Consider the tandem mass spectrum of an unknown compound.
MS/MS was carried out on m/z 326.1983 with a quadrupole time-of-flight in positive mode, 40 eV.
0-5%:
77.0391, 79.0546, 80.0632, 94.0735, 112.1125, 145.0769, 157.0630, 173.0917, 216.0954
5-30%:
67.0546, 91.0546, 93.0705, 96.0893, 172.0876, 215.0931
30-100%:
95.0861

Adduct [M+H]+ -> M = 326.1983 - 1.0073 = 325.1910 Da
Mass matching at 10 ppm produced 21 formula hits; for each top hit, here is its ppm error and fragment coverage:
C15H24FN5O2 -1.2 ppm, 89%
C18H23N5O +2.3 ppm, 95%
C16H28N3O2P -2.7 ppm, 88%
The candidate C18H23N5O wins on explained fragment intensity; error +2.3 ppm, RDBE 10.
Peak-by-peak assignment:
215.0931 C11H11N4O+, loss of C7H13N
172.0876 C10H10N3+, loss of C8H14N2O
95.0861 C7H11+, loss of C11H13N5O
93.0705 C7H9+, loss of C11H15N5O
91.0546 C7H7+, loss of C11H17N5O; benzyl/tropylium
Fragment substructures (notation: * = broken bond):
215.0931 *C(=O)NC(C)c1cccc(-n2cncn2)c1
172.0876 *C(C)c1cccc(-n2cncn2)c1
95.0861 *C(C1CC1)C1CC1
93.0705 *C(C1CC1)C1CC1
On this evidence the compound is 3-(dicyclopropylmethyl)-1-{1-[3-(1H-1,2,4-triazol-1-yl)phenyl]ethyl}urea (C18H23N5O), SMILES CC(NC(=O)NC(C1CC1)C1CC1)c1cccc(-n2cncn2)c1.
